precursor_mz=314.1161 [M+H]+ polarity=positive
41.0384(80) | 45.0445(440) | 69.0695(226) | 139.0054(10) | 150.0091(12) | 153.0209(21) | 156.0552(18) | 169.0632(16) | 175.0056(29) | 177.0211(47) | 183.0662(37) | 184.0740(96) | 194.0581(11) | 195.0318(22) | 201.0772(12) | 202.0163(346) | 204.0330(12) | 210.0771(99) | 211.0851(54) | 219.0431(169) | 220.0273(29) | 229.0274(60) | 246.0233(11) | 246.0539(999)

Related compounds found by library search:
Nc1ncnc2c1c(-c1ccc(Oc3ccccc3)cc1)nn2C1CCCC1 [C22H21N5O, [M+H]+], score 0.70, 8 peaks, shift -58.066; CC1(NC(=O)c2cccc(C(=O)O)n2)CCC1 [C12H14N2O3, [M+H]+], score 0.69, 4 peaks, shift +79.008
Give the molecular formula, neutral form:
C16H16ClN5
Functional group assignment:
benzene ring, pyrazole, pyrimidine, aryl chloride
Identify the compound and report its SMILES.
Clc1ccccc1-n1ncc2c(NC3CCCC3)ncnc21
Name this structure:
1-(2-chlorophenyl)-N-cyclopentyl-1H-pyrazolo[3,4-d]pyrimidin-4-amine
Which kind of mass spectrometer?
Orbitrap ID-X
Collision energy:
NCE 60
